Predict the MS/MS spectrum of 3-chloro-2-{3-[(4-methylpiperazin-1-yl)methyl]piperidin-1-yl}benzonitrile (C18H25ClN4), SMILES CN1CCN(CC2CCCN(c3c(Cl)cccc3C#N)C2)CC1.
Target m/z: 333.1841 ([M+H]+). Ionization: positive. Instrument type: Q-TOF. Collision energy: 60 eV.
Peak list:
<mz>70.065 98.084 102.034 113.108 116.050 117.057 137.003 138.011 143.061 144.068 150.011 155.061 163.006 164.012 165.022 179.038 201.036</mz>
<intensity>42 17 8 6 17 11 10 11 8 12 5 5 15 10 23 100 4</intensity>
<annotation>"C4H8N+" "C5H10N2+" "C7H4N+" "C6H13N2+" "C8H6N+" "C8H7N+" "C7H4ClN+" "C7H5ClN+" "C9H7N2+" "C9H8N2+" "C8H5ClN+" "C10H7N2+" "C8H4ClN2+" "C8H5ClN2+" "C8H6ClN2+" "C9H8ClN2+" "C12H8ClN+"</annotation>
